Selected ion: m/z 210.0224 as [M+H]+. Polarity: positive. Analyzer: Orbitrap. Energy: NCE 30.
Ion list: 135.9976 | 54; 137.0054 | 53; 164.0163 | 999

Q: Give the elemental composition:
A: C9H7NO3S
Q: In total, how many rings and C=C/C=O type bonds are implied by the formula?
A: 7
Q: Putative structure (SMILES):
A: O=C(O)Cn1sc2ccccc2c1=O
